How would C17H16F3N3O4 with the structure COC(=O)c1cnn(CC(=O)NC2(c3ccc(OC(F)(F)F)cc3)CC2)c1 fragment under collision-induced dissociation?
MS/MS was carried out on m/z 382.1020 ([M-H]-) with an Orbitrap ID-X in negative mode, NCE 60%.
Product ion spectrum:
41.9980 9 CNO-
65.9980 21
66.0218 5 C3H2N2-
79.0297 5 C4H3N2-
84.9901 94 CF3O-
95.0247 4 C4H3N2O-
97.0402 34 C4H5N2O-
107.0246 13 C5H3N2O-
110.0117 9 C4H2N2O2-
123.0192 5 C5H3N2O2-
125.0350 100 C5H5N2O2-
